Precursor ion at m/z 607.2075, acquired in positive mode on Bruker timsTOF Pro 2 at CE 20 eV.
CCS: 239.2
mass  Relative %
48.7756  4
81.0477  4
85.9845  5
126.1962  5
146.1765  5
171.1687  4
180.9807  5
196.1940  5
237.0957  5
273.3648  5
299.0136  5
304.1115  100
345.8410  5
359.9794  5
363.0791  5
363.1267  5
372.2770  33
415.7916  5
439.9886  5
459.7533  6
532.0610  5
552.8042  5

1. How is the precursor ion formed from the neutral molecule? [2M+H]+
2. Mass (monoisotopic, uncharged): 303.1008
3. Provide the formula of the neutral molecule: C18H13N3O2
4. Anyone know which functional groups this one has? amide, lactam, benzene ring, pyridine
5. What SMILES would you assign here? c12cc(NC(=O)c3ccc4ccccc4n3)ccc1NC(=O)C2
